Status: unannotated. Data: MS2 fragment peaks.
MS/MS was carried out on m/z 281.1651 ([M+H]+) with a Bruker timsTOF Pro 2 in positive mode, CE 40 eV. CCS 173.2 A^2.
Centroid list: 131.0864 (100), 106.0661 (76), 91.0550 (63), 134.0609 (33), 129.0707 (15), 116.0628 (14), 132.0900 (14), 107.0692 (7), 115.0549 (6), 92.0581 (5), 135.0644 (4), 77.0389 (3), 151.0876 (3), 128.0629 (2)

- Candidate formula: C18H20N2O
- Anyone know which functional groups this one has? amide, secondary amine, benzene ring
- Any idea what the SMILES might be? NC(=O)c1ccc(CNC2CCc3ccccc3C2)cc1
